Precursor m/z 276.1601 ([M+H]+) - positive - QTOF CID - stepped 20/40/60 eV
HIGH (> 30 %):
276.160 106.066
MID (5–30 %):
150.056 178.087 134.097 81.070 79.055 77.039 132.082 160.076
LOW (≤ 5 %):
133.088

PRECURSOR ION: C16H22NO3+
FORMULA: C16H21NO3
GROUPS: carboxylic acid, amide, benzene ring
SMILES: CC(C)CCC(=O)N1CCCc2c(C(=O)O)cccc21
